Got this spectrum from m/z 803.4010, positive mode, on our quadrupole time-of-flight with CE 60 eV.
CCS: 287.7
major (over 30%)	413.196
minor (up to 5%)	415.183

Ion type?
[2M+Na]+
Which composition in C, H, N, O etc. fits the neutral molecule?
C23H26N4O2
